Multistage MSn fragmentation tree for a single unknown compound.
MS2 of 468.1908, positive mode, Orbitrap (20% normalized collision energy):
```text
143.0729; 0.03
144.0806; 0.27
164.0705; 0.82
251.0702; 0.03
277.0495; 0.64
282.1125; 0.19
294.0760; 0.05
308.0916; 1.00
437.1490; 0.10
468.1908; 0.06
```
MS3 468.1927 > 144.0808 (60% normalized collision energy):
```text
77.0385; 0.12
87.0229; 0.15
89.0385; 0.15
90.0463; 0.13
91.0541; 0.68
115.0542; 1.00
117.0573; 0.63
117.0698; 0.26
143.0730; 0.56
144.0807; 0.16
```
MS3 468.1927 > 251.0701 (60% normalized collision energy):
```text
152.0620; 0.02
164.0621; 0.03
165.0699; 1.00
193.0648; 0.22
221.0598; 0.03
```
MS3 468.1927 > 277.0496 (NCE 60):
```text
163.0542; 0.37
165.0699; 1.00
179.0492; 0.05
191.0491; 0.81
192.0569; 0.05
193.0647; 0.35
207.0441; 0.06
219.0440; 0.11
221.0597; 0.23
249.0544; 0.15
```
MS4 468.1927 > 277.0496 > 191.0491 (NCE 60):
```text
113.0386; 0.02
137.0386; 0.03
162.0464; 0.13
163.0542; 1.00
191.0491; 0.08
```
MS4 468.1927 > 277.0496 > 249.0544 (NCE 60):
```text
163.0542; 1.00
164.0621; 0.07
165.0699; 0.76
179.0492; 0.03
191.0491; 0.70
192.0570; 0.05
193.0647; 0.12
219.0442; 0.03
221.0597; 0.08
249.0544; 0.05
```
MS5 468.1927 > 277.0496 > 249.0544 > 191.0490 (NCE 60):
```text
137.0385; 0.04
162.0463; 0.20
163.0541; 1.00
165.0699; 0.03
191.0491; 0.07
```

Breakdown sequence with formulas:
C28H26N3O4+ -(C18H16N2O4)-> C10H10N+
C28H26N3O4+ -(C12H15N3O)-> C16H11O3+
C28H26N3O4+ -(C11H17N3)-> C17H9O4+ -(CO)-> C16H9O3+ -(C2H2O2)-> C14H7O+
Which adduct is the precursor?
[M+H]+
Predicted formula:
C28H25N3O4
Can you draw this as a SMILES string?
CN1C(=O)c2ccccc2C(C(=O)NCCc2c[nH]c3ccccc23)C1c1ccc2c(c1)OCO2
